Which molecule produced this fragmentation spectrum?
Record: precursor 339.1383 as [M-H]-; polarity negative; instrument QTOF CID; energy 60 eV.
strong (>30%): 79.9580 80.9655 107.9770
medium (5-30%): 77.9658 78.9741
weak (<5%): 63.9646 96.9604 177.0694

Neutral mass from [M-H]-: 339.1383 + 1.0073 = 340.1456 Da.
My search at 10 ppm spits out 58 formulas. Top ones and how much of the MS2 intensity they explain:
C16H24N2O4S -0.3 ppm, 100%
C10H25N6O3PS +2.7 ppm, 98%
C13H25FN2O5S -3.7 ppm, 100%
Fragment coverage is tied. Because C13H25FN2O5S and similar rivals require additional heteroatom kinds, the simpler C16H24N2O4S is chosen (-0.3 ppm; RDBE 6).
Annotated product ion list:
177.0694 C6H13N2O2S-, loss of C10H10O2
96.9604 HO4S-, loss of C16H22N2
79.9580 O3S-, loss of C16H23N2O
78.9741 HNO2S-, loss of C16H22NO2
77.9658 NO2S-, loss of C16H23NO2
Observed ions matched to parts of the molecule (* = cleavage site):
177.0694 *NS(=O)(=O)N1CCCCC1C
78.9741 *NS(*)(=O)=O
77.9658 *NS(*)(=O)=O
Record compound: 2-benzyl-3-{[(2-methylpiperidin-1-yl)sulfonyl]amino}propanoic acid [C16H24N2O4S] CC1CCCCN1S(=O)(=O)NCC(Cc1ccccc1)C(=O)O
